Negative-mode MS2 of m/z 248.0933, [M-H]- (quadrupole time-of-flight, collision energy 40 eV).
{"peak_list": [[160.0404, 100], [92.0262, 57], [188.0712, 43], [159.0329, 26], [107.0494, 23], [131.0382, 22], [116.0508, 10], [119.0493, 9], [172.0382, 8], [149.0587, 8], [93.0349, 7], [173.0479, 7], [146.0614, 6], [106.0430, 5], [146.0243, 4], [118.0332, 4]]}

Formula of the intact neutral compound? C13H15NO4
What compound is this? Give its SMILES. C1CC1N(CC(=O)O)C(=O)c1cccc(OC)c1
Library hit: 2-[N-cyclopropyl-1-(3-methoxyphenyl)formamido]acetic acid
